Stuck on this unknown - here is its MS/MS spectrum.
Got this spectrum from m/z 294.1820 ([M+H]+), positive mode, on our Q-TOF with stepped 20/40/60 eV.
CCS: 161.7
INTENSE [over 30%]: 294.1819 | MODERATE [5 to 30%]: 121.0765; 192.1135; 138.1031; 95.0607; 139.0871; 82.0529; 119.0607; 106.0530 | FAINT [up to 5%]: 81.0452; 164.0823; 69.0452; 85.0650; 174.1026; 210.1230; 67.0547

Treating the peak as [M+H]+ leaves a neutral of 294.1820 - 1.0073 = 293.1747 Da.
Within 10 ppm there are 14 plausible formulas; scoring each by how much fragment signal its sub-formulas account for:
C15H23N3O3 +2.7 ppm, 98%
C13H20FN7 -5.8 ppm, 71%
C9H24N7O2P +6.2 ppm, 50%
C8H20FN9O2 +7.9 ppm, 66%
Record: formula C15H23N3O3; mass accuracy +2.7 ppm; RDBE 6; chosen by fragment support.
Main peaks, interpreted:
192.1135 C10H14N3O+, loss of C5H10O2
138.1031 C7H12N3+, loss of C8H12O3
121.0765 C7H9N2+, loss of C8H15NO3
95.0607 C5H7N2+, loss of C10H17NO3
82.0529 C4H6N2+, loss of C11H18NO3
Fragment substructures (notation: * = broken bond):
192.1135 *CCC(=O)NC1CCc2nccn2C1
138.1031 *NC1CCc2nccn2C1
121.0765 *C1CCc2nccn2C1
Annotation: O=C(CCOCC1CCCO1)NC1CCc2nccn2C1, C15H23N3O3
